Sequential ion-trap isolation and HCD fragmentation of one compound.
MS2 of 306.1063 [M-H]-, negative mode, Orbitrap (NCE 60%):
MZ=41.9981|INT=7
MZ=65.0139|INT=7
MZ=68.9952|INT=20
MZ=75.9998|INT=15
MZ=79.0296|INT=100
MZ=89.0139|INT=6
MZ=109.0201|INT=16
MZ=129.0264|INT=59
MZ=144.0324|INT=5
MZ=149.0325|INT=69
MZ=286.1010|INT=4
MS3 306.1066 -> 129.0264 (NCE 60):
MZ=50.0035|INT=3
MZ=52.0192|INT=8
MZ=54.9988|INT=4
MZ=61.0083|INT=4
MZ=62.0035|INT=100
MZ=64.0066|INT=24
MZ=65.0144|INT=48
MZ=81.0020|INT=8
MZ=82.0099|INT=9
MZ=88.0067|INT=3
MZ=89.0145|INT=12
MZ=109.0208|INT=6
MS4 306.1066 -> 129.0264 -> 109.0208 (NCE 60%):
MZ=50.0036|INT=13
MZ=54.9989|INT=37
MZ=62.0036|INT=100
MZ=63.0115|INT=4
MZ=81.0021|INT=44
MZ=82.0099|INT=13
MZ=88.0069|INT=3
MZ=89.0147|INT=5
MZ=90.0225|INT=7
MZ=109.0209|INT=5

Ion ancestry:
C12H15F3N3O3- -(C7H12FNO3)-> C5H3F2N2- -(FH)-> C5H2FN2-
What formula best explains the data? C12H16F3N3O3. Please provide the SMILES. Cc1c(C(=O)NC2(CCO)CCOC2)n[nH]c1C(F)(F)F.
